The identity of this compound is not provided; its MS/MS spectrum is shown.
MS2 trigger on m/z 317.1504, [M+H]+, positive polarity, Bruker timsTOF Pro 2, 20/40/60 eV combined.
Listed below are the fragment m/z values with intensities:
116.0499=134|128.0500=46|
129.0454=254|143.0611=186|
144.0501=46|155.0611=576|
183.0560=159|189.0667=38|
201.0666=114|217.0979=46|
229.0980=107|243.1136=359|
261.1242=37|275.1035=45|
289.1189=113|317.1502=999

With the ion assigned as [M+H]+, the free molecule has mass 317.1504 - 1.0073 = 316.1431.
A 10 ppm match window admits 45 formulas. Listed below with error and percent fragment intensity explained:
C8H22FN6O4P +2.2 ppm, 83%
C17H20N2O4 +2.6 ppm, 98%
C9H24N4O6S +4.6 ppm, 70%
C15H17FN6O -5.3 ppm, 60%
C17H21ClN4 -7.4 ppm, 60%
In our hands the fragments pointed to C17H20N2O4: +2.6 ppm, RDBE 9.
My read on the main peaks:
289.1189 C15H17N2O4+, loss of ethylene (C2H4)
243.1136 C14H15N2O2+, loss of C3H6O2 (methyl acetate or propionic acid)
229.0980 C13H13N2O2+, loss of C4H8O2
217.0979 C12H13N2O2+, loss of C5H8O2
201.0666 C11H9N2O2+, loss of C6H12O2
183.0560 C11H7N2O+, loss of C6H14O3
155.0611 C10H7N2+, loss of C7H14O4
143.0611 C9H7N2+, loss of C8H14O4
128.0500 C9H6N+, loss of C8H15NO4
Interpreted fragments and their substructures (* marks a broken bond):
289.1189 *OC(=O)c1cc(NC(=O)COC(C)C)c2ccccc2n1
243.1136 *c1cc(NC(=O)COC(C)C)c2ccccc2n1
217.0979 *Nc1cc(C(=O)OCC)nc2ccccc12
183.0560 *CC(=O)Nc1cc(*)nc2ccccc12
The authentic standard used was ethyl 4-[2-(propan-2-yloxy)acetamido]quinoline-2-carboxylate, C17H20N2O4, SMILES CCOC(=O)c1cc(NC(=O)COC(C)C)c2ccccc2n1.
